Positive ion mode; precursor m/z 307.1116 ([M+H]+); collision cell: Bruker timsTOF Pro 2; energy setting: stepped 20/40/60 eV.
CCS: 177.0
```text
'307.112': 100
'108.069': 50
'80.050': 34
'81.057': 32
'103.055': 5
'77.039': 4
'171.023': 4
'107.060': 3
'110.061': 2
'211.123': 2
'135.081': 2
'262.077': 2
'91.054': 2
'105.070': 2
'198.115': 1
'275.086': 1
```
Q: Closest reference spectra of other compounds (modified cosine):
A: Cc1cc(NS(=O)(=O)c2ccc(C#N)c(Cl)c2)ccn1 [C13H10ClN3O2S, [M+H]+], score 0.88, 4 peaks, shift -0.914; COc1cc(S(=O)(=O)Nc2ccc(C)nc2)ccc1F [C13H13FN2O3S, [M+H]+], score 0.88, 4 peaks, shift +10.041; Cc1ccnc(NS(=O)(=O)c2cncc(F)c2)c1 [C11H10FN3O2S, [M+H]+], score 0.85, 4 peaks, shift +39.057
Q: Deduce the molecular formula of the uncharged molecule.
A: C15H18N2O3S
Q: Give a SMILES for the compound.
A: COCCc1ccc(S(=O)(=O)Nc2ccnc(C)c2)cc1
